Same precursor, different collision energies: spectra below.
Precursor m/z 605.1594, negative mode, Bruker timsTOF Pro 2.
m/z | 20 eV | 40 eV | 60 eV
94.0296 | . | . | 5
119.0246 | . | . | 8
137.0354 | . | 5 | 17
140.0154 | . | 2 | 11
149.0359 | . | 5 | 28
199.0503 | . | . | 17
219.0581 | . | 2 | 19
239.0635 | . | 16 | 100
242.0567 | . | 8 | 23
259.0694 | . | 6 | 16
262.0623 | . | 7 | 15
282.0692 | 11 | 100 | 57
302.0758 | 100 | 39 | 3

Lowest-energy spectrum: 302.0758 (C12H11F3N3O3-) on top. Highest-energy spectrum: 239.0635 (C11H9F2N2O2-) on top.
ADDUCT	[2M-H]-
FRAGMENTS	302.0758 C12H11F3N3O3-, 282.0692 C12H10F2N3O3-, 239.0635 C11H9F2N2O2-, 219.0581 C11H8FN2O2-, 149.0359 C7H5N2O2-, 137.0354 C6H5N2O2-
FORMULA	C12H12F3N3O3
SMILES	NC(=O)C1CN(C(=O)c2ccc(O)nc2)CC1C(F)(F)F
NAME	(3S,4S)-1-(6-hydroxypyridine-3-carbonyl)-4-(trifluoromethyl)pyrrolidine-3-carboxamide
